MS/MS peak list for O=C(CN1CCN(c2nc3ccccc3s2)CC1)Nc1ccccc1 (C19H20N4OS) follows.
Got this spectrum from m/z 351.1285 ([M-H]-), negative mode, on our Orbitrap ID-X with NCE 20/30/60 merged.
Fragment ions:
82.029 265
92.050 669
148.009 438
149.017 619
175.087 76
232.091 387
258.070 999
351.127 670
